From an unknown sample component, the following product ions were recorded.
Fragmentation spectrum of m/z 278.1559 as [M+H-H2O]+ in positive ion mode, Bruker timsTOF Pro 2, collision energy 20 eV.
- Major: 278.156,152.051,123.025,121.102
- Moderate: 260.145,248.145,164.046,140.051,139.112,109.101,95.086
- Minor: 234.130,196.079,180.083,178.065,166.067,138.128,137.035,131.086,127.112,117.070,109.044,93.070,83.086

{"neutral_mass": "295.1584", "precursor_ion": "C16H21FNO2+", "formula": "C16H22FNO3", "groups": "amide, alcohol, benzene ring, aryl fluoride", "name": "3-fluoro-N-[2-(4-hydroxyoxan-4-yl)-2-methylpropyl]benzamide", "smiles": "CC(C)(CNC(=O)c1cccc(F)c1)C1(O)CCOCC1"}
